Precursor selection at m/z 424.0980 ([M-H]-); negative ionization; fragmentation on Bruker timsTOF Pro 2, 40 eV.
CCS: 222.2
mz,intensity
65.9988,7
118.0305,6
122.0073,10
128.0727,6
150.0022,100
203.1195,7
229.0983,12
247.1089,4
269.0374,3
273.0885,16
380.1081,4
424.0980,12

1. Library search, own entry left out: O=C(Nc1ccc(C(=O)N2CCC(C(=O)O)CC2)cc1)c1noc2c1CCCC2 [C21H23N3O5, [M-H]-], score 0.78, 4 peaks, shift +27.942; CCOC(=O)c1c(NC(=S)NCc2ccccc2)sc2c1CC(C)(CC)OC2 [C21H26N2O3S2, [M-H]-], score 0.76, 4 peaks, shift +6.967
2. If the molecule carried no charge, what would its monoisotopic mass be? 425.1045
3. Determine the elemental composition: C21H19N3O5S
4. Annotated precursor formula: C21H18N3O5S-
5. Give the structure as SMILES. O=C(Nc1ccc(C(=O)N2CCC(C(=O)O)CC2)cc1)c1ncoc1-c1cccs1
